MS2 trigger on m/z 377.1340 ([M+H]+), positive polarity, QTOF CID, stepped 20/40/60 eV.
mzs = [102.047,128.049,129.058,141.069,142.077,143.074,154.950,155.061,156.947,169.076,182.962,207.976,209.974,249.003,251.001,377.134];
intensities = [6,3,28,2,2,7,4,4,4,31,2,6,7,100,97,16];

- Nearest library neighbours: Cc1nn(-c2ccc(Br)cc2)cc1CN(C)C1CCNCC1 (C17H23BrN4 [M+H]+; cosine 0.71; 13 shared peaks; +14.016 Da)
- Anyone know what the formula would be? C18H25BrN4
- Structure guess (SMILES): CNCC1CCCN(Cc2cn(-c3ccc(Br)cc3)nc2C)C1
